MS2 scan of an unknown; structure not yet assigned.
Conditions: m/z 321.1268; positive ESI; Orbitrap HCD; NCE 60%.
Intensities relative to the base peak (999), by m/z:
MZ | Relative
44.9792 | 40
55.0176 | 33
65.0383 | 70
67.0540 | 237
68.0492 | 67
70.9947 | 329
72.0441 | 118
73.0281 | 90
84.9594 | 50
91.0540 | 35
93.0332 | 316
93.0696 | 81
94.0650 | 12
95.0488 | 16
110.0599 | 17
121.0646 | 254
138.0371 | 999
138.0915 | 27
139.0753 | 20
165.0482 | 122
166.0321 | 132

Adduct [M+H]+ -> M = 321.1268 - 1.0073 = 320.1195 Da
The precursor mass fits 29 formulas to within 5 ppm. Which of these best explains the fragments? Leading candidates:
C16H20N2O3S +0.2 ppm, 98%
C9H20N8OS2 -2.0 ppm, 95%
C11H21ClN6OS +2.9 ppm, 95%
C13H21FN2O4S -3.4 ppm, 98%
C10H21N6O2PS +3.4 ppm, 98%
Rather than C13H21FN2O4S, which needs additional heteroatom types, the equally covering C16H20N2O3S is selected (+0.2 ppm, RDBE 8).
Major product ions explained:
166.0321 C8H8NOS+, loss of C8H13NO2
165.0482 C8H9N2S+, loss of C8H12O3
138.0371 C7H8NS+, loss of C9H13NO3
121.0646 C8H9O+, loss of C8H12N2O2S
93.0332 C6H5O+, loss of C10H16N2O2S
72.0441 C3H6NO+, loss of C13H15NO2S
67.0540 C5H7+, loss of C11H14N2O3S
Fragment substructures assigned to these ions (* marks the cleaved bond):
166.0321 *C(=O)Cc1csc(C2CC2)n1
138.0371 *Cc1csc(C2CC2)n1
121.0646 *C(=O)C1C2CCC(C2)C1*
67.0540 *C1CCC(*)C1
Spectrum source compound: O=C(Cc1csc(C2CC2)n1)NC1C2CCC(C2)C1C(=O)O, C16H20N2O3S.
Stereoisomers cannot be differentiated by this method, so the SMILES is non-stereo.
